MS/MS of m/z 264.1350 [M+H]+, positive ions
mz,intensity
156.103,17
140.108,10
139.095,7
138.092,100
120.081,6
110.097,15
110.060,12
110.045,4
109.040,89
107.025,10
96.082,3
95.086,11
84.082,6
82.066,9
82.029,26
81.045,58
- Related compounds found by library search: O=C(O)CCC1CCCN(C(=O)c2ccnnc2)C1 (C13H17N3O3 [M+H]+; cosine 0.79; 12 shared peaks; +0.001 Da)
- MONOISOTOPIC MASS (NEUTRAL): 263.1270
- Possible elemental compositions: C13H17N3O3 (+2.8 ppm), C11H22NO4P (-3.5 ppm), C11H19F2N3S (+3.6 ppm), C12H22ClNO3 (-4.2 ppm); 11 CHNOPSFCl formulas within 10 ppm
- What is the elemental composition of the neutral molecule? C13H17N3O3
- Which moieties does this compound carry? carboxylic acid; amide; piperidine
- Assigned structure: O=C(O)CCC1CCCCN1C(=O)c1ccnnc1
- Which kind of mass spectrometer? Bruker timsTOF Pro 2
- Which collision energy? 40 eV
- CCS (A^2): 159.8
